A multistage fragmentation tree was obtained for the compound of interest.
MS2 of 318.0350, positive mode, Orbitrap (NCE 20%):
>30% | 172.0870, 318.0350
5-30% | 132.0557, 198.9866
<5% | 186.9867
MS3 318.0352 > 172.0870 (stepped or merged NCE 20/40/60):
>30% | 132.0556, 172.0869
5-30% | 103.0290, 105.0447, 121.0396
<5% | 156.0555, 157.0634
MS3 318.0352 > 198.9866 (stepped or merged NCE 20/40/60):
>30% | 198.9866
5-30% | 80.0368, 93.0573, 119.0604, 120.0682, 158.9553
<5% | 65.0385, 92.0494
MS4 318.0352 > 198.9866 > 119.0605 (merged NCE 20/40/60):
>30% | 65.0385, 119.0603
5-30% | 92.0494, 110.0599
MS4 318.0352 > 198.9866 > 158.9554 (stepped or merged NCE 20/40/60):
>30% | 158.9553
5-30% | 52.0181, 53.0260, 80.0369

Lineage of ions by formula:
C13H13BrN5+ -(C3H3BrN2)-> C10H10N3+
C13H13BrN5+ -(C6H5N3)-> C7H8BrN2+ -(BrH)-> C7H7N2+
C13H13BrN5+ -(C6H5N3)-> C7H8BrN2+ -(C3H4)-> C4H4BrN2+
Adduct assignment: [M+H]+. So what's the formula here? C13H12BrN5. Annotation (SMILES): N#Cc1ccc(N2CC(Cn3cc(Br)cn3)C2)nc1.
